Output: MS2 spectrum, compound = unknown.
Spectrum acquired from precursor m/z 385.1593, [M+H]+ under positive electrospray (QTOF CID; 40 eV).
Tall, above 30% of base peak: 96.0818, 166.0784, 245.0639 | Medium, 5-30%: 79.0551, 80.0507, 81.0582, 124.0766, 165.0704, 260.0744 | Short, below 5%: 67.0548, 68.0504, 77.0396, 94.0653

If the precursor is [M+H]+, then M = 385.1593 - 1.0073 = 384.1520 Da.
111 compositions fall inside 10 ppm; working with C21H24N2O3S (+3.3 ppm; RDBE 11).
My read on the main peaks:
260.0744 C14H14NO2S+, loss of C7H11NO
245.0639 C14H13O2S+, loss of C7H12N2O
166.0784 C13H10+, loss of C8H15N2O3S
165.0704 C13H9+, loss of C8H16N2O3S
124.0766 C7H10NO+, loss of C14H15NO2S
96.0818 C6H10N+, loss of C15H15NO3S
81.0582 C5H7N+, loss of C16H18NO3S
80.0507 C5H6N+, loss of C16H19NO3S
79.0551 C6H7+, loss of C15H18N2O3S
Candidate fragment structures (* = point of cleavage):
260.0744 *NC(c1ccccc1)c1cccc(S(C)(=O)=O)c1
245.0639 *C(c1ccccc1)c1cccc(S(C)(=O)=O)c1
166.0784 *c1cccc(C(*)c2ccccc2)c1
165.0704 *c1cccc(C(*)c2ccccc2)c1
Record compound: [(5-ethyl-3-methyl-1,2-oxazol-4-yl)methyl][(3-methanesulfonylphenyl)(phenyl)methyl]amine [C21H24N2O3S] CCc1onc(C)c1CNC(c1ccccc1)c1cccc(S(C)(=O)=O)c1
Note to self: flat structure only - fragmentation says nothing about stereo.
